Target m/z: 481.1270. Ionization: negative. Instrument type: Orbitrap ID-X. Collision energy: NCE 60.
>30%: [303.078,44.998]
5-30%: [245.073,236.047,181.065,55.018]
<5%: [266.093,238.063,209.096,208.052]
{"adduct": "[M+HCOO]-", "formula": "C22H25ClO7", "smiles": "CCOc1ccc(Cc2cc(C34OCC(CO)(O3)C(O)C(O)C4O)ccc2Cl)cc1", "name": "Ertugliflozin"}
